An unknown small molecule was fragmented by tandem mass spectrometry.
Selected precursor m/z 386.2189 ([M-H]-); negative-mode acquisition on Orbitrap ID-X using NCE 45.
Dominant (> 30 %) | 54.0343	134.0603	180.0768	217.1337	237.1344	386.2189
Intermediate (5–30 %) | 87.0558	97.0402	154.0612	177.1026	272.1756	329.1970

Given [M-H]-, one obtains M = 386.2189 + 1.0073 = 387.2262 Da.
Candidates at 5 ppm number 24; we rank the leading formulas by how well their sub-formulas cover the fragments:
C15H30ClN9O 0.0 ppm, 100%
C14H30N9O2P +0.4 ppm, 100%
C20H29N5O3 -2.2 ppm, 100%
C18H28F3N5O +4.1 ppm, 71%
Tie-break: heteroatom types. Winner C20H29N5O3 (-2.2 ppm, RDBE 9); runner-up C15H30ClN9O needs more element kinds.
Assign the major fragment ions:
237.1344 C11H17N4O2-, loss of C9H11NO
217.1337 C13H17N2O-, loss of C7H11N3O2
180.0768 C8H10N3O2-, loss of C12H18N2O
177.1026 C10H13N2O-, loss of C10H15N3O2
154.0612 C6H8N3O2-, loss of C14H20N2O
134.0603 C8H8NO-, loss of C12H20N4O2
97.0402 C4H5N2O-, loss of C16H23N3O2
54.0343 C3H4N-, loss of C17H24N4O3
Chemical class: Diazinanes / Piperazines
We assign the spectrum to urapidil, formula C20H29N5O3, SMILES COc1ccccc1N1CCN(CCCNc2cc(=O)n(C)c(=O)n2C)CC1.
Caveat: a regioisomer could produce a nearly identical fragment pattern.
